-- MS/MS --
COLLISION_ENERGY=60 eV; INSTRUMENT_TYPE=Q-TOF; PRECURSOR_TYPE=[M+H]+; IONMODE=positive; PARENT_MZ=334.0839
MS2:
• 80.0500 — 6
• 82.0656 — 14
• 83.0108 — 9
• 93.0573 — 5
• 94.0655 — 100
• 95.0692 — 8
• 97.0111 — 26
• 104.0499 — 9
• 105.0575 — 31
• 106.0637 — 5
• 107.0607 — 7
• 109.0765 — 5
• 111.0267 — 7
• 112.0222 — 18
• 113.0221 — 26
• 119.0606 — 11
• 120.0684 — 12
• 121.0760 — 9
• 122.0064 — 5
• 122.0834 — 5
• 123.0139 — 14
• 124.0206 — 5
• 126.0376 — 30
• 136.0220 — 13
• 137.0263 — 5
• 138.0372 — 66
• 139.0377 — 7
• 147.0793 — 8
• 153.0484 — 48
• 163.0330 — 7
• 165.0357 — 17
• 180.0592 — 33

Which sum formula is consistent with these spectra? C13H14F3N3O2S. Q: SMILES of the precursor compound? C(=O)(CCOCC(F)(F)F)Nc1nc(-c2cccn2C)cs1.
